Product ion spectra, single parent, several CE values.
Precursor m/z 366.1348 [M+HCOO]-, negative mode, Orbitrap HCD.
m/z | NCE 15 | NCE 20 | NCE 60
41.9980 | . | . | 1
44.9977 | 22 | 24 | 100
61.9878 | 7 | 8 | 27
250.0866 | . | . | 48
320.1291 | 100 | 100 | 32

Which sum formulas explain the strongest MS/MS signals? 320.1291 C20H18NO3-, 250.0866 C16H12NO2-. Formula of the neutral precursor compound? C20H19NO3. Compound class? Organic oxygen compounds / Organooxygen compounds. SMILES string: c1cccc(C(=O)c2oc3cc(NC(=O)C(C)C)ccc3c2C)c1.
